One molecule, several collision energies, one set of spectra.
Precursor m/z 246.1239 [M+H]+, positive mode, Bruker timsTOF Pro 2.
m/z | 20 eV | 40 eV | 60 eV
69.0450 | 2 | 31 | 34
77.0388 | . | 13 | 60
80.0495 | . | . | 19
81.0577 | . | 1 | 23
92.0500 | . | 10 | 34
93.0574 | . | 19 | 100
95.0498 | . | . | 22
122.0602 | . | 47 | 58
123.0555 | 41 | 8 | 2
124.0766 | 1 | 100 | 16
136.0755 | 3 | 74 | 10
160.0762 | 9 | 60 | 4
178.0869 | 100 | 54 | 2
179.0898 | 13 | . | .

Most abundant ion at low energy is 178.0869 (C10H12NO2+); at high energy it is 93.0574 (C6H7N+).
{"fragments": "178.0869 C10H12NO2+, 160.0762 C10H10NO+, 136.0755 C8H10NO+, 124.0766 C7H10NO+, 123.0555 C6H7N2O+, 122.0602 C7H8NO+, 95.0498 C6H7O+, 93.0574 C6H7N+", "formula": "C13H15N3O2", "name": "N-(4-methoxyphenyl)-3-(1H-pyrazol-1-yl)propanamide", "smiles": "c1cc(OC)ccc1NC(=O)CCn1cccn1"}
